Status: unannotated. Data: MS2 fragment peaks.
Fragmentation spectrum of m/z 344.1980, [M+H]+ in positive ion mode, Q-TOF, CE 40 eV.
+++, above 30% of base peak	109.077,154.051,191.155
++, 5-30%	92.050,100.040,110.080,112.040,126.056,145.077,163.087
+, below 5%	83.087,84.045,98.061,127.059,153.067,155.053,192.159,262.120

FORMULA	C19H25N3O3
SMILES	C1(N(C(=O)CCN2C(=O)CCC2=O)c2ccc(C)cn2)CCCCC1
